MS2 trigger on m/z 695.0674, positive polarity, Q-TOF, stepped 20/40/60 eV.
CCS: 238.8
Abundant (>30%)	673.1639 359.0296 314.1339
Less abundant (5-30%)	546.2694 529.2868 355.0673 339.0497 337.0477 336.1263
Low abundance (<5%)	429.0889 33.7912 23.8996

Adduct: [2M+Na]+
Neutral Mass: 336.0402
Formula: C15H13FN2O2S2
Precursor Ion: C30H26F2N4NaO4S4+
Fragments: 359.0296 C15H13FN2NaO2S2+
Smiles: CC(c1ccccc1F)S(=O)Cc1noc(-c2ccsc2)n1
